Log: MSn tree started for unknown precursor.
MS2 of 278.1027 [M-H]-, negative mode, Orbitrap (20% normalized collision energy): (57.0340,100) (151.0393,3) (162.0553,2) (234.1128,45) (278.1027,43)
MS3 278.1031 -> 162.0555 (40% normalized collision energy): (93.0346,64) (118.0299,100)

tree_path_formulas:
C14H16NO5- -(C5H8O3)-> C9H8NO2-
FORMULA: C14H17NO5
SMILES: COc1ccccc1C(=O)N1CCOCC1CC(=O)O
